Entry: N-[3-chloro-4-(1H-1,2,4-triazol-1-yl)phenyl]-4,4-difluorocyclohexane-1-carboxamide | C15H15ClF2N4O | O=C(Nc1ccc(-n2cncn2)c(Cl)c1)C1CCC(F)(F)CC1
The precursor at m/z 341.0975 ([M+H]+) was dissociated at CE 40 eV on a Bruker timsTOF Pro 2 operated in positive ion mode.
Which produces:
[341.0981 <100>(C15H16ClF2N4O+) 321.0918 <100>(C15H15ClFN4O+) 249.0546 <68>(C11H10ClN4O+) 196.0281 <27> 195.0439 <30> 194.0357 <6>(C11H4N3O+) 178.0180 <2> 169.0167 <3> 168.0331 <16> 160.0751 <8>(C10H10NO+) 159.0677 <5> 153.0221 <3> 141.0202 <3> 133.0640 <9> 132.0563 <3> 99.0612 <17>(C6H8F+) 79.0553 <3>]
Collision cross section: 188.8
